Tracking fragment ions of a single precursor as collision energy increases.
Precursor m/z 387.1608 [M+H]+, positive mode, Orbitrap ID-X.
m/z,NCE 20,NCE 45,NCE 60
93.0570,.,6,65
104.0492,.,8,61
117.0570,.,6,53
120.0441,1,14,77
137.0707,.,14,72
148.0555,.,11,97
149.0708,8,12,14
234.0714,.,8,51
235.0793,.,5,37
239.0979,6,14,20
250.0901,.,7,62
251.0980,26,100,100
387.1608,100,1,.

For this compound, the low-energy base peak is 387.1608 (C23H20FN4O+) and the high-energy base peak is 251.0980 (C16H12FN2+).
Question: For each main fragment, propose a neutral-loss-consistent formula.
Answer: 251.0980 C16H12FN2+; 250.0901 C16H11FN2+; 239.0979 C15H12FN2+; 235.0793 C16H10FN+; 234.0714 C16H9FN+; 149.0708 C8H9N2O+; 137.0707 C7H9N2O+; 120.0441 C7H6NO+
Question: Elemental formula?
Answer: C23H19FN4O
Question: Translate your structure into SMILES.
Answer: O=C(Cc1cccnc1)NCc1cn(-c2ccccc2)nc1-c1ccc(F)cc1
